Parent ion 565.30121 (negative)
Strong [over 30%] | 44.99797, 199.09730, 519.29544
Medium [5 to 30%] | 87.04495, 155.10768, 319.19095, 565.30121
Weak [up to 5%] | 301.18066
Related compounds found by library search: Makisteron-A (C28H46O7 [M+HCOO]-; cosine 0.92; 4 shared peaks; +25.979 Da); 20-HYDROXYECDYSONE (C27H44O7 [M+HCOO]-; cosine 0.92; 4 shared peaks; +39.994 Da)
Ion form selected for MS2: [M+HCOO]-
Which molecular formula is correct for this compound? C29H44O8
Main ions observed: 519.29544 C29H43O8-; 199.09730 C10H15O4-; 44.99797 CHO2-
What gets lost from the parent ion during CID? CH2O2 (formic acid from the adduct) to 519.29544
What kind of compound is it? Triterpenoids
Output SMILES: CC1OC(=O)C(C)C1CC(O)C(C)(O)C1CCC2(O)C3=CC(=O)C4CC(O)C(O)CC4(C)C3CCC12C
Identity: Cyasterone
Instrument: Orbitrap ID-X
CE: NCE 30%
